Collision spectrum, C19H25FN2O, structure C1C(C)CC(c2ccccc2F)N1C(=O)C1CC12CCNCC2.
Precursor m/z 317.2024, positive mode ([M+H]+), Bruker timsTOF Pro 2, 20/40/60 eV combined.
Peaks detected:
77.039 (0.03)
79.054 (0.07)
81.070 (0.14)
109.045 (0.20)
109.065 (0.12)
110.096 (0.05)
115.054 (0.04)
120.081 (0.02)
123.061 (0.06)
133.045 (0.03)
135.061 (0.19)
138.092 (0.13)
148.069 (0.04)
163.092 (0.42)
178.103 (0.03)
180.119 (0.29)
192.118 (0.05)
206.098 (0.05)
288.176 (0.26)
317.203 (1.00)
